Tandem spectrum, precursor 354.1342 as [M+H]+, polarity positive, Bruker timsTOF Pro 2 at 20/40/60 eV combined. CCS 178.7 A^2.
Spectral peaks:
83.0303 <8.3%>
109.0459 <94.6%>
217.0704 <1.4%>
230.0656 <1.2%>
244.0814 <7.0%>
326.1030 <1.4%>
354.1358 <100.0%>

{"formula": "C16H15F4N5", "smiles": "CCN(Cc1cccc(F)c1)c1cc(C)nc2nc(C(F)(F)F)nn12", "name": "N-ethyl-N-[(3-fluorophenyl)methyl]-5-methyl-2-(trifluoromethyl)-[1,2,4]triazolo[1,5-a]pyrimidin-7-amine"}
